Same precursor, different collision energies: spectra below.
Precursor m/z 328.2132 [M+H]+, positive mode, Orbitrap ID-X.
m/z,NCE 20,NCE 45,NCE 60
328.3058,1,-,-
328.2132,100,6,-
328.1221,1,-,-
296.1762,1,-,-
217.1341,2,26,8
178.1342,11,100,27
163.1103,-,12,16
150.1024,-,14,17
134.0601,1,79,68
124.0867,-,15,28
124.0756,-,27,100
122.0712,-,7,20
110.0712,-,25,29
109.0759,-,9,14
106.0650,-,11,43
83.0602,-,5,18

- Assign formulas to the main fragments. 217.1341 C13H17N2O+; 178.1342 C10H16N3+; 163.1103 C9H13N3+; 150.1024 C8H12N3+; 134.0601 C8H8NO+; 124.0867 C6H10N3+; 122.0712 C6H8N3+; 110.0712 C5H8N3+
- Molecular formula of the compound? C18H25N5O
- Suggested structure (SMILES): CCc1cncc(C(=O)NC2CCCN(c3cc(C)nn3C)C2)c1
